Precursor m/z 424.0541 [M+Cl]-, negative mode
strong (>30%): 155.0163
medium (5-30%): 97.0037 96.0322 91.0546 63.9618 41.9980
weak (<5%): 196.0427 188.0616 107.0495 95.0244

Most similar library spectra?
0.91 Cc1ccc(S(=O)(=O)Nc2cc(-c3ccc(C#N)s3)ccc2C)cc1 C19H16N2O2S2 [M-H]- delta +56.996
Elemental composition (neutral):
C18H16FN3O4S
Annotated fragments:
63.9618 O2S-; 41.9980 CNO-
Which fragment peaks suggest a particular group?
41.9980 = cyanate
Any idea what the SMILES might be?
c1c(F)cccc1NC(=O)Cn1ccn(S(=O)(=O)c2ccc(C)cc2)c1=O
Instrument:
Orbitrap ID-X
CE:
60% (normalized)
